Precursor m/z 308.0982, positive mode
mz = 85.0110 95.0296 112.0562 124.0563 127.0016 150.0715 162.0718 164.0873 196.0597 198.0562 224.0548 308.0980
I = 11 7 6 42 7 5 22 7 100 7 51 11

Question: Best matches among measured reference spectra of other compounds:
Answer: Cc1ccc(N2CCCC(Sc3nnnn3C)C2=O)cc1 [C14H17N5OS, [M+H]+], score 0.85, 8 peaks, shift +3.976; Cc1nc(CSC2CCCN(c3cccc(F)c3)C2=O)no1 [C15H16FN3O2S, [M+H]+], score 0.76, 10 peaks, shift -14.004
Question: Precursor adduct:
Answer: [M+H]+
Question: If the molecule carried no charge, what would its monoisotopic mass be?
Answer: 307.0903
Question: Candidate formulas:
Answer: C13H14FN5OS (+2.0 ppm), C15H12F3N3O (-7.6 ppm), C17H16ClF2N (-9.8 ppm); 47 CHNOPSFCl formulas within 10 ppm
Question: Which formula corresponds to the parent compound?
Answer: C13H14FN5OS
Question: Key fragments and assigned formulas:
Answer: 224.0548 C11H11FNOS+; 198.0562 C7H10N4OS+; 196.0597 C10H11FNS+; 164.0873 C10H11FN+; 162.0718 C10H9FN+; 124.0563 C7H7FN+; 95.0296 C6H4F+; 85.0110 C4H5S+
Question: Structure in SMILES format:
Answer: c1ccc(F)cc1N1CCCC(Sc2nnnn2C)C1=O
Question: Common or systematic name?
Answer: 1-(3-fluorophenyl)-3-[(1-methyl-1H-1,2,3,4-tetrazol-5-yl)sulfanyl]piperidin-2-one
Question: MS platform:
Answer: Bruker timsTOF Pro 2
Question: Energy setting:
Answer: 20/40/60 eV combined
Question: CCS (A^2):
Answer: 166.7
